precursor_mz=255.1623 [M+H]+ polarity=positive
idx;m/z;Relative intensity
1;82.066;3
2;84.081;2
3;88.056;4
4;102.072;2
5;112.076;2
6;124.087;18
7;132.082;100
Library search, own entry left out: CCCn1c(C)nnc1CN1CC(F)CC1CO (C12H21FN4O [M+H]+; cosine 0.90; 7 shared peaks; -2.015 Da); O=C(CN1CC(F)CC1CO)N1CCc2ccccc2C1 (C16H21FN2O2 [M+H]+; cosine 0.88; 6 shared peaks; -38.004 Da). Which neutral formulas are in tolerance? C12H19FN4O (+2.9 ppm), C12H22N4S (-5.9 ppm), C15H18N4 (+7.4 ppm); 9 CHNOPSFCl formulas within 10 ppm. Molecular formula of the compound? C12H19FN4O. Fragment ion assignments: 132.082 C6H11FNO+, 124.087 C6H10N3+, 88.056 C4H7FN+. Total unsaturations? 5. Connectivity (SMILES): Cc1nnc(CN2CC(F)CC2CO)n1C1CC1. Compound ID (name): [(2S,4S)-1-[(4-cyclopropyl-5-methyl-4H-1,2,4-triazol-3-yl)methyl]-4-fluoropyrrolidin-2-yl]methanol. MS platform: Bruker timsTOF Pro 2. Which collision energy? 40 eV. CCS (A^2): 155.8.
